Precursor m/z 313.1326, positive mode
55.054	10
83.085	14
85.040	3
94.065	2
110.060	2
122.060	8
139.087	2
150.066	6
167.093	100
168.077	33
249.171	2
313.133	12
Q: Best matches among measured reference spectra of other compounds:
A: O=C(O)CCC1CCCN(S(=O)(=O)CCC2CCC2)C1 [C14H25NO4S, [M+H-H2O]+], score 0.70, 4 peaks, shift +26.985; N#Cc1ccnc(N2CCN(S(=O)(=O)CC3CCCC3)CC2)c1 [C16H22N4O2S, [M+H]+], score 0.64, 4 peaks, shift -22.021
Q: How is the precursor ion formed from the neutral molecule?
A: [M+H]+
Q: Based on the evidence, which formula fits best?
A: C13H20N4O3S
Q: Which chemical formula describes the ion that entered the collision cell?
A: C13H21N4O3S+
Q: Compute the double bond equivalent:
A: 6
Q: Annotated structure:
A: O=C(NS(=O)(=O)C1CCCCC1)c1cn(CC2CC2)nn1
Q: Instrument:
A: Orbitrap ID-X
Q: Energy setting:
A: NCE 15%
